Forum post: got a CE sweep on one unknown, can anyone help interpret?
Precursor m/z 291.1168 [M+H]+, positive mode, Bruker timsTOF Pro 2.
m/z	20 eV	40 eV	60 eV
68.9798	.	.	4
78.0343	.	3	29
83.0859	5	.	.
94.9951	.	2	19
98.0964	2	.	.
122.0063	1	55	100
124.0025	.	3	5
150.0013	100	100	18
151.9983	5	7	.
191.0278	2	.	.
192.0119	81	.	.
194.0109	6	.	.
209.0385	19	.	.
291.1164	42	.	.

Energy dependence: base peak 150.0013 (C7H4NOS+) at low CE -> 122.0063 (C6H4NS+) at high CE.
Fragments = 209.0385 C9H9N2O2S+; 192.0119 C9H6NO2S+; 150.0013 C7H4NOS+; 122.0063 C6H4NS+
Formula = C15H18N2O2S
Name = N-(3,3-dimethylcyclobutyl)-5-methyl-3-(thiophen-2-yl)-1,2-oxazole-4-carboxamide
Smiles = c1(C(=O)NC2CC(C)(C)C2)c(-c2cccs2)noc1C
